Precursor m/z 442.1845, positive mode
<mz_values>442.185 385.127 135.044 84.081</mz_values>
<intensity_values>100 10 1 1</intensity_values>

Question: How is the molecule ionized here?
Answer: [M+H]+
Question: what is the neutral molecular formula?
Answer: C23H22F3N5O
Question: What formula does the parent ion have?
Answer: C23H23F3N5O+
Question: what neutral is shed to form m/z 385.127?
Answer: C3H7N
Question: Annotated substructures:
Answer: amide; tertiary amine; benzene ring; piperazine; trifluoromethyl
Question: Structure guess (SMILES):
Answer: CN1CCN(c2ccc(-c3cccc(NC(=O)c4ccc(C(F)(F)F)cc4)c3)nn2)CC1
Question: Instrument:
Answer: Orbitrap ID-X
Question: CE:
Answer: NCE 20
